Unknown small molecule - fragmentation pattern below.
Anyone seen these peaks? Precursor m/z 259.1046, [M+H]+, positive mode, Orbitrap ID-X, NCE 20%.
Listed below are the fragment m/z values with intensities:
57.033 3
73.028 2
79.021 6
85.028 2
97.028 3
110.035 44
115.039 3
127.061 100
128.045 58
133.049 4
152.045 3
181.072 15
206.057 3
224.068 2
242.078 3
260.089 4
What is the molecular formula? C9H14N4O5. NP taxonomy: Carbohydrates / Nucleosides. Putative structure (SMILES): NC(=O)c1ncn(C2OC(CO)C(O)C2O)c1N. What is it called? Acadesine.
